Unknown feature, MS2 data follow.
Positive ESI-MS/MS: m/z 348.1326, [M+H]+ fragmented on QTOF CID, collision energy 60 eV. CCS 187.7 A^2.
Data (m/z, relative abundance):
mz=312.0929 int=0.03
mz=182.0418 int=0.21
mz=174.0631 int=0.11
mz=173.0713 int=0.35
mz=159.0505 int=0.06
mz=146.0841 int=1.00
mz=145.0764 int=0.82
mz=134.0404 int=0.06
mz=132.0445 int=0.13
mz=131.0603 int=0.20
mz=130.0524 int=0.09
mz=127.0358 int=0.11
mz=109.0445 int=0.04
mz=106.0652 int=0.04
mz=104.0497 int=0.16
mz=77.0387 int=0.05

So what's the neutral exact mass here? 347.1245. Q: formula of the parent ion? C18H17F3N3O+. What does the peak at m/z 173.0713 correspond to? C10H9N2O+. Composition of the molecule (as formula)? C18H16F3N3O. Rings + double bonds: 11. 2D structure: Cc1ccc(NC(=O)c2ccc3c(c2)nc(C)n3C)cc1C(F)(F)F.
